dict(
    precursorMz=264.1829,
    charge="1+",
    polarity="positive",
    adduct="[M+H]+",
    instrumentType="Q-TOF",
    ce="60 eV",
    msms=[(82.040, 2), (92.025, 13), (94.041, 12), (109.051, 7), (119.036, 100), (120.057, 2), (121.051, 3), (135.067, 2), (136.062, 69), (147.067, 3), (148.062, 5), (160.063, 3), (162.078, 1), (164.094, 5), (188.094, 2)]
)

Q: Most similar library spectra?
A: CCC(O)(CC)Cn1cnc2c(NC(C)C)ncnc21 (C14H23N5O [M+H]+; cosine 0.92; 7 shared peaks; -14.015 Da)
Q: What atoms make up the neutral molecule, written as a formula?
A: C13H21N5O
Q: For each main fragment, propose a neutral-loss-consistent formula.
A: 164.094 C7H10N5+; 148.062 C6H6N5+; 147.067 C7H7N4+; 136.062 C5H6N5+; 119.036 C5H3N4+
Q: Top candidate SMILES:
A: CCn1cnc2c(NC(CO)C(C)(C)C)ncnc21
